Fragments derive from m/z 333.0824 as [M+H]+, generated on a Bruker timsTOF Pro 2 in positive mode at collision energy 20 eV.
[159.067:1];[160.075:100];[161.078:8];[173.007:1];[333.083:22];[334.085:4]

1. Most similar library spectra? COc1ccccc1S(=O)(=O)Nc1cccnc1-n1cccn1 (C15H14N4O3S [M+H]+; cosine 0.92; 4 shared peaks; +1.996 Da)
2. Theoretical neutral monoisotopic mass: 332.0743
3. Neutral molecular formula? C15H13FN4O2S
4. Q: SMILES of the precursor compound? Cc1cc(F)ccc1S(=O)(=O)Nc1cccnc1-n1cccn1
5. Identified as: 4-fluoro-2-methyl-N-[2-(1H-pyrazol-1-yl)pyridin-3-yl]benzene-1-sulfonamide
